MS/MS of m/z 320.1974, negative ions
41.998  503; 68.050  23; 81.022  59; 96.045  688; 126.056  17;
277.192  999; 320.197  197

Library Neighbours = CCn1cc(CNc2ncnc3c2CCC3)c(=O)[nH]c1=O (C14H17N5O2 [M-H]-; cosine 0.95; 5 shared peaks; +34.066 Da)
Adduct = [M-H]-
Candidate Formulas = C12H28ClN7O (+0.9 ppm), C11H28N7O2P (+1.5 ppm), C17H27N3O3 (-1.8 ppm), C10H24FN9O2 (+3.0 ppm), C10H27N9OS (-3.9 ppm); 7 CHNOPSFCl formulas within 5 ppm
Formula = C17H27N3O3
Fragments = 96.045 C5H6NO-; 41.998 CNO-
Smiles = CCn1cc(CNC(=O)CCCC2CCCCC2)c(=O)[nH]c1=O
Name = 4-cyclohexyl-N-[(1-ethyl-2,4-dioxo-1,2,3,4-tetrahydropyrimidin-5-yl)methyl]butanamide
Instrument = Orbitrap ID-X
Collision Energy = NCE 20/30/60 merged
